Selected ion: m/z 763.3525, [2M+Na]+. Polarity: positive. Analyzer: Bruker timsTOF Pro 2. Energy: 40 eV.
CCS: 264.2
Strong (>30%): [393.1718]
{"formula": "C17H24F2N4O3", "rdbe": "7"}
